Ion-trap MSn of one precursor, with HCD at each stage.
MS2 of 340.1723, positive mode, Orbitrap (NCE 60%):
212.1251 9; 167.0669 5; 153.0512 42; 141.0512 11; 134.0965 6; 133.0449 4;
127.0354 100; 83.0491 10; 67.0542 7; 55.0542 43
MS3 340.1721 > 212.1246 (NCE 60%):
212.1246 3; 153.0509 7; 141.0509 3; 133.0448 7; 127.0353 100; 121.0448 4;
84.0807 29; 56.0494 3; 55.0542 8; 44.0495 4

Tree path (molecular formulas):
C18H24F2NO3+ -(C6H8O3)-> C12H16F2N+
1. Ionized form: [M+H]+
2. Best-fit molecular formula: C18H23F2NO3
3. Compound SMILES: O=C(C(O)C1(O)CCC1)N1CCC(Cc2cc(F)ccc2F)CC1
4. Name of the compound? 1-{4-[(2,5-difluorophenyl)methyl]piperidin-1-yl}-2-hydroxy-2-(1-hydroxycyclobutyl)ethan-1-one
